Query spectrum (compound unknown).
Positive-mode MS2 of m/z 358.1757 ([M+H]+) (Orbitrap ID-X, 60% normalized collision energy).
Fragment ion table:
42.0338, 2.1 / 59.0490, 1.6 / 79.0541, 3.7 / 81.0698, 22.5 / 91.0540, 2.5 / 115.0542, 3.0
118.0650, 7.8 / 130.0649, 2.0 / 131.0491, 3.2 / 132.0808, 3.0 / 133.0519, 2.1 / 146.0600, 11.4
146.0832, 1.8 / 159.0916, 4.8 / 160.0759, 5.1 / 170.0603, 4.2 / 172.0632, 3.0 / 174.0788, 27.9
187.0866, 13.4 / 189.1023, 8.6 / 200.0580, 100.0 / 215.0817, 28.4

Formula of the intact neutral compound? C19H23N3O4. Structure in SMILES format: COc1ccccc1-c1nn(C)cc1C(=O)NC1CCC(C(=O)O)CC1.
